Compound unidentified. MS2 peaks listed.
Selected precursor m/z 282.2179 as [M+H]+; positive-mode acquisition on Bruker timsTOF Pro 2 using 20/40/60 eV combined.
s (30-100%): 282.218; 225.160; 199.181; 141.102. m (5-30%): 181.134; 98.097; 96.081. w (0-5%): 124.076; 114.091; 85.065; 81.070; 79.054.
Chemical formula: C15H27N3O2. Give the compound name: 3-[(2,2-dimethylpropanamido)methyl]-N-(prop-2-en-1-yl)piperidine-1-carboxamide. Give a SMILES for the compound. C=CCNC(=O)N1CCCC(CNC(=O)C(C)(C)C)C1.
